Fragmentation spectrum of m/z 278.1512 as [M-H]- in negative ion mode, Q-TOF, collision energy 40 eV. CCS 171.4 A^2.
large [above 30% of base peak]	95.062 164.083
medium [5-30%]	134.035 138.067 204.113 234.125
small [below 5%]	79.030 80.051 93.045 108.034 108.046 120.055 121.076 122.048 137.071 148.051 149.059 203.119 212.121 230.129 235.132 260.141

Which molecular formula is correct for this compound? C14H21N3O3
Connectivity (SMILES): Cc1[nH]nc(C(=O)NC2CC(O)C23CCOCC3)c1C
